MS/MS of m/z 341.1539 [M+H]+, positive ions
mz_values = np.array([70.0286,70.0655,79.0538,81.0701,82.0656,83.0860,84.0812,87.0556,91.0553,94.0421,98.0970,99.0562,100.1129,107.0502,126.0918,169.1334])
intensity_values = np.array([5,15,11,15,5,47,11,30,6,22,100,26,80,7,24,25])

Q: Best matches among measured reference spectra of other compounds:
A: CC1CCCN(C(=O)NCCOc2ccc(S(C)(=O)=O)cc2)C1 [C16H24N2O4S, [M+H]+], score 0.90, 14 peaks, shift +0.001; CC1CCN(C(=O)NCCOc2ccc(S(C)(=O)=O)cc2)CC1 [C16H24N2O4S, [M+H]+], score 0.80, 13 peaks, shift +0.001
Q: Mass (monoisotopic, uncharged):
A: 340.1457
Q: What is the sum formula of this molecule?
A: C16H24N2O4S
Q: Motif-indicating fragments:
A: 84.0812 = tetrahydropyridinium (piperidine type)
Q: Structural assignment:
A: CC1CCCCN1C(=O)NCCOc1ccc(S(C)(=O)=O)cc1
Q: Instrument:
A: Bruker timsTOF Pro 2
Q: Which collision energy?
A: 60 eV
Q: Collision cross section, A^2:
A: 189.2
